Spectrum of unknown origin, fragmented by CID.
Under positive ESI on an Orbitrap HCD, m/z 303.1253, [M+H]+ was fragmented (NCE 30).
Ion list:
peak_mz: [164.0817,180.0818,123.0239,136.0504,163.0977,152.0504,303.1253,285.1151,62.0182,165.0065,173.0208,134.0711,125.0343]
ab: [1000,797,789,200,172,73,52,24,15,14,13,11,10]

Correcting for [M+H]+, the parent compound comes out at 303.1253 - 1.0073 = 302.1180 Da.
Of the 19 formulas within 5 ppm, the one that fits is C15H15FN4O2 (+0.4 ppm, RDBE 10).
The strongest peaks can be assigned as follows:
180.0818 C10H11FNO+, loss of C5H5N3O
164.0817 C8H10N3O+, loss of C7H6FNO
163.0977 C8H11N4+, loss of C7H5FO2
152.0504 C8H7FNO+, loss of C7H9N3O
136.0504 C6H6N3O+, loss of C9H10FNO
123.0239 C7H4FO+, loss of C8H12N4O
Proposed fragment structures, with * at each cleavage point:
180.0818 *CCCNC(=O)c1ccccc1F
164.0817 *CCCNC(=O)c1cnccn1
152.0504 *CNC(=O)c1ccccc1F
136.0504 *CNC(=O)c1cnccn1
Verdict: N-{3-[(2-fluorobenzoyl)amino]propyl}-2-pyrazinecarboxamide, formula C15H15FN4O2, SMILES O=C(NCCCNC(=O)c1ccccc1F)c1cnccn1.
